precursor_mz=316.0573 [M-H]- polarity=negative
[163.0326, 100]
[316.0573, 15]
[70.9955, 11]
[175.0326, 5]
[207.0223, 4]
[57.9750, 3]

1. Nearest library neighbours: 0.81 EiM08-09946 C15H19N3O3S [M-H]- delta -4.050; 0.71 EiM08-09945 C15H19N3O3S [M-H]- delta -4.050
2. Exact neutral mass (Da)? 317.0657
3. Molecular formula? C15H15N3OS2
4. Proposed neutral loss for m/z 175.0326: C6H7NOS
5. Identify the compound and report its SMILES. Cc1nc(-n2cccc2)sc1C(=O)NCCc1ccsc1
6. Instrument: Orbitrap ID-X
7. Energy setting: 15% (normalized)
